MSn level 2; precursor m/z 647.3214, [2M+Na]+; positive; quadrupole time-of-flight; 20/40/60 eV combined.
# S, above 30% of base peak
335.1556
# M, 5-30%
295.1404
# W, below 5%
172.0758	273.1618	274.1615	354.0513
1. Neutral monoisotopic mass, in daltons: 312.1649
2. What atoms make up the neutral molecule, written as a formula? C16H22F2N2O2
3. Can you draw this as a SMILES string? CC(C)CC(=O)NC1CCN(c2ccccc2OC(F)F)C1
